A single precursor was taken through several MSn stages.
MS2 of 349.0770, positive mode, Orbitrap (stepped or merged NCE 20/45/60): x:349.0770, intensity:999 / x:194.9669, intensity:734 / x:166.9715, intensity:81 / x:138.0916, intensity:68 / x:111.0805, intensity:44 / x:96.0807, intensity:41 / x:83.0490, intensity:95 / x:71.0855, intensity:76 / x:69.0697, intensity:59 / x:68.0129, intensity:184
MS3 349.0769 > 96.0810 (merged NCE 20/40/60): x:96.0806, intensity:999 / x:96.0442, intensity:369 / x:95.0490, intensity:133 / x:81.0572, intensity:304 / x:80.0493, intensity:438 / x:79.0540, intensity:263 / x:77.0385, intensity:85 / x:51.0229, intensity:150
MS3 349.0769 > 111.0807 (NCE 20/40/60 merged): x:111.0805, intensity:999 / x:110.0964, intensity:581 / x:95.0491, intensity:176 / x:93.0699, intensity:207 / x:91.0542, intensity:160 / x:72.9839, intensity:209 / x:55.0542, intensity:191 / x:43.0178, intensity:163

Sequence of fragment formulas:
C17H18ClN2O2S+ -(C11H8ClNO2S)-> C6H10N+
C17H18ClN2O2S+ -(C10H7ClN2OS)-> C7H11O+
Question: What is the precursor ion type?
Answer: [M+H]+
Question: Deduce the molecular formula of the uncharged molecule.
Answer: C17H17ClN2O2S
Question: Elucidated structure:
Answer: CC1(C)CC(=O)CC(=NNC(=O)c2sc3ccccc3c2Cl)C1
